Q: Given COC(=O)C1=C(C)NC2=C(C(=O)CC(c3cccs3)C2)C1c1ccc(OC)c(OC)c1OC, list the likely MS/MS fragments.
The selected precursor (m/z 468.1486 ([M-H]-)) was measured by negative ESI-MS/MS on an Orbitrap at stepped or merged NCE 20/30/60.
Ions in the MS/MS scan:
above 30% of base peak: [216.0652 300.0682]
5-30%: [82.9954 157.0524 207.0680 240.0478 266.0797 468.1474]
below 5%: [147.0321 242.0637]
